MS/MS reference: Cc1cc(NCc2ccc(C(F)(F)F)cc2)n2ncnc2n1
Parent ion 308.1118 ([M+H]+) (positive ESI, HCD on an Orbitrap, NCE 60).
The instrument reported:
108.043 (Intensität 3)
109.045 (Intensität 24) [C7H6F+]
122.059 (Intensität 10)
139.035 (Intensität 2) [C8H5F2+]
149.070 (Intensität 5) [C6H7N5+]
159.042 (Intensität 100) [C8H6F3+]
